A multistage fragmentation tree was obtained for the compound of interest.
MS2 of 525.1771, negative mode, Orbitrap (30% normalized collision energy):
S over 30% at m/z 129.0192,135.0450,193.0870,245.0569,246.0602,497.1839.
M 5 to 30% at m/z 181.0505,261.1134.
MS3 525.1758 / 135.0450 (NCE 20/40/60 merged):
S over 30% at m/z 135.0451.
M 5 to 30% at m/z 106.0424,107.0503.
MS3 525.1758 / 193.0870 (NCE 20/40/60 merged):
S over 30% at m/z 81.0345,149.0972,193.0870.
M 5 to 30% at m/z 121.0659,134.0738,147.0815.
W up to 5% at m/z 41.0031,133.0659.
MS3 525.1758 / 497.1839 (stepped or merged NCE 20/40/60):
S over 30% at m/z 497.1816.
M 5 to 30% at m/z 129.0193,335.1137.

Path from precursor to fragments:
C28H29O10-, minus C20H22O8 gives C8H7O2-
C28H29O10-, minus CO gives C27H29O9-
Name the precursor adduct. [M-H]-. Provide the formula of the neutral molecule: C28H30O10. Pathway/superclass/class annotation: Terpenoids; Steroids. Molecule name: Physalin F. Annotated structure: CC12CC3OC(=O)C1COC14OC5(C2C1=O)C(O)(CCC1C4CC2OC24CC=CC(=O)C14C)C(=O)OC35C. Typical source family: Solanaceae.
